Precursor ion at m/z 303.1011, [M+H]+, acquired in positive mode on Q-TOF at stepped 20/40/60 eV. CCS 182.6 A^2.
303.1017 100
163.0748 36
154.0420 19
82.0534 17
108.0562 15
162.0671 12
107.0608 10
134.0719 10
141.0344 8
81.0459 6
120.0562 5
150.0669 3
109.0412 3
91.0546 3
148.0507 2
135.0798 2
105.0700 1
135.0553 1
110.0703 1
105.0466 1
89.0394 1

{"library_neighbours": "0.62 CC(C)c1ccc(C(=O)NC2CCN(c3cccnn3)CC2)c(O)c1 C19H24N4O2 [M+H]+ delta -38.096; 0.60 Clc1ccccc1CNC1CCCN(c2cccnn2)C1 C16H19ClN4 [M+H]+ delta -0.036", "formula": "C15H15ClN4O", "precursor_ion": "C15H16ClN4O+", "fragments": "154.0420 C8H9ClN+; 150.0669 C7H8N3O+; 134.0719 C7H8N3+; 120.0562 C6H6N3+; 108.0562 C5H6N3+; 82.0534 C4H6N2+; 81.0459 C4H5N2+", "groups": "aniline nitrogen, benzene ring, pyrazole, aryl chloride", "smiles": "Cc1ccc(Cl)c(NCc2cc(-c3cnn(C)c3)no2)c1"}
